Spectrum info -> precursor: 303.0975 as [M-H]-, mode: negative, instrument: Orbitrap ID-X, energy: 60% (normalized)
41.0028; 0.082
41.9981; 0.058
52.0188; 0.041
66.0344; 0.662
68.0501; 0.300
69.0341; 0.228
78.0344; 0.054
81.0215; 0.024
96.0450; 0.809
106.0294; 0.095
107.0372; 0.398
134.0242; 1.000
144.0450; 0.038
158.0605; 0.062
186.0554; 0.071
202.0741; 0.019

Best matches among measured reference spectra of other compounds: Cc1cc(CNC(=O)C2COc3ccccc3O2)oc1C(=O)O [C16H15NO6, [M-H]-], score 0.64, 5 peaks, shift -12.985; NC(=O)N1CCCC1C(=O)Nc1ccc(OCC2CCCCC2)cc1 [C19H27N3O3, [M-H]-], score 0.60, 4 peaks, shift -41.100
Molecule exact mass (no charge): 304.1059
Best-fit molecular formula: C15H16N2O5
Signature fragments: 41.9981 = cyanate
Functional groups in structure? carboxylic acid, amide, benzene ring
Putative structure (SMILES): CCOc1ccc(NC(=O)CCc2ocnc2C(=O)O)cc1
